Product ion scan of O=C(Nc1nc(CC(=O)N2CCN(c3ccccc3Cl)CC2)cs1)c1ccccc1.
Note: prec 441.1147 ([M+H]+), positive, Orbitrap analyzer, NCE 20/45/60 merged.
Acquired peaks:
77.0383: 6; 95.0489: 10; 105.0333: 100; 119.0727: 4; 154.0416: 26; 195.0683: 2; 197.0840: 47; 217.0432: 16; 223.0635: 3; 245.0380: 13; 288.0803: 3; 441.1142: 62
